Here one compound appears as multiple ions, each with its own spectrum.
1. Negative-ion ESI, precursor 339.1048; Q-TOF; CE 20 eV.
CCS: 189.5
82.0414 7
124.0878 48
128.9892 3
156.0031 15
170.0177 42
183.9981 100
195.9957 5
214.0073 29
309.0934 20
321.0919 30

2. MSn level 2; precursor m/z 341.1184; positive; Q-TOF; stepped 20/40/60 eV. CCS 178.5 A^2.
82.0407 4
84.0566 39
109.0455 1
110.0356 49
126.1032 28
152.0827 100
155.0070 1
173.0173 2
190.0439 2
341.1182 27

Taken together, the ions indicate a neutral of 340.1121 from 339.1048 as [M-H]-, 340.1111 from 341.1184 as [M+H]+.
Formula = C15H18ClFN4O2
Fragments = from the [M+H]+ precursor, 126.1032 C6H12N3+; 84.0566 C3H6N3+
Smiles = CCCn1nccc1NC(=O)NC(CO)c1ccc(Cl)c(F)c1
